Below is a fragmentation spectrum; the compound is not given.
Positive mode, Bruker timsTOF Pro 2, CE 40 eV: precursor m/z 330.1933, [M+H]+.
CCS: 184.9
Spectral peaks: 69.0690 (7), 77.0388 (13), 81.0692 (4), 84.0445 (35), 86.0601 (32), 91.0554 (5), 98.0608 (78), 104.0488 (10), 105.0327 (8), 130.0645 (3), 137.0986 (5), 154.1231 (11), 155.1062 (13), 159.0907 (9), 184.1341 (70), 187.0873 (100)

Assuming [M+H]+, subtracting the adduct gives 330.1933 - 1.0073 = 329.1860 Da for the neutral.
Entry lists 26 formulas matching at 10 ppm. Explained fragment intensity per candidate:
C14H24FN5O3 -0.9 ppm, 96%
C15H28N3O3P -2.4 ppm, 96%
C17H23N5O2 +2.6 ppm, 99%
On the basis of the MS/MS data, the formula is C17H23N5O2 (+2.6 ppm; 9 rings and double bonds).
MS2 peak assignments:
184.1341 C10H18NO2+, loss of C7H6N4
155.1062 C9H15O2+, loss of C8H9N5
154.1231 C9H16NO+, loss of C8H8N4O
98.0608 C5H8NO+, loss of C12H16N4O
86.0601 C4H8NO+, loss of C13H16N4O
84.0445 C4H6NO+, loss of C13H18N4O
77.0388 C6H5+, loss of C11H19N5O2; phenyl
Substructures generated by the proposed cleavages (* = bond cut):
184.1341 *CCCC(=O)N1CC(C(C)(C)O)C1
154.1231 *CCC(=O)N1CC(C(*)(C)C)C1
86.0601 *C(=O)N1CC(*)C1
84.0445 *C(=O)N1CC(*)C1
Our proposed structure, CC(C)(O)C1CN(C(=O)CCCn2nnc(-c3ccccc3)n2)C1, matches the formula C17H23N5O2.
